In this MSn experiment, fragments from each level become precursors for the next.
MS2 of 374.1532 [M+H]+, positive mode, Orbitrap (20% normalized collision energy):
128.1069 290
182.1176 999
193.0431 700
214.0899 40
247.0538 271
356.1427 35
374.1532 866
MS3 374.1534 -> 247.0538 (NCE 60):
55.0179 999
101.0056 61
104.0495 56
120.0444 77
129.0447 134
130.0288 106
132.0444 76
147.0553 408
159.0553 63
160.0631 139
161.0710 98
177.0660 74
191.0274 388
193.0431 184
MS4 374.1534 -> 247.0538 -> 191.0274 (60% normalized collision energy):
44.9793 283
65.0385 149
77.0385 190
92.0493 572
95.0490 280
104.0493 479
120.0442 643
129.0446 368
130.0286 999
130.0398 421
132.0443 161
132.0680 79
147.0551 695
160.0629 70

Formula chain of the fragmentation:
C19H24N3O3S+ -(C7H13NO)-> C12H11N2O2S+ -(C3H4O)-> C9H7N2OS+
Question: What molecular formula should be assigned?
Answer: C19H23N3O3S
Question: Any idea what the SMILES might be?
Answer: c1cccc2c(=O)nc(CSCCC(=O)N3C4CCC3CC(O)C4)[nH]c12
Question: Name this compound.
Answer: 2-{[(3-{3-hydroxy-8-azabicyclo[3.2.1]octan-8-yl}-3-oxopropyl)sulfanyl]methyl}-3,4-dihydroquinazolin-4-one
